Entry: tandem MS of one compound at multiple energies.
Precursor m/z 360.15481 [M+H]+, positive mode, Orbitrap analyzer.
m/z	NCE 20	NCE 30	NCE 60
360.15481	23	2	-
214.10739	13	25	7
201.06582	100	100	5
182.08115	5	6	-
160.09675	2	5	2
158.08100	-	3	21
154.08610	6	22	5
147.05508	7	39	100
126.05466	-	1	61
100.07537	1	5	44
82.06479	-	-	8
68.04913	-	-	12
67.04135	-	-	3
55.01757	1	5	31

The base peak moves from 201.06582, C11H9N2O2+, at the lowest energy to 147.05508, C8H7N2O+, at the highest.
1. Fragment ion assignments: 214.10739 C10H16NO4+, 201.06582 C11H9N2O2+, 158.08100 C7H12NO3+, 154.08610 C8H12NO2+, 147.05508 C8H7N2O+, 126.05466 C6H8NO2+, 100.07537 C5H10NO+, 68.04913 C4H6N+
2. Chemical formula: C18H21N3O5
3. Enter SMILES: COC(=O)C1CC(OC)CN1C(=O)CCn1cnc2ccccc2c1=O
